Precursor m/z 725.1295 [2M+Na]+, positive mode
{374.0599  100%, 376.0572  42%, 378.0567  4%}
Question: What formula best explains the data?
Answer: C17H18ClNO3S
Question: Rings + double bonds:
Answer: 9
Question: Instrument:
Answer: Bruker timsTOF Pro 2
Question: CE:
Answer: 20/40/60 eV combined
Question: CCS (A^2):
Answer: 257.7
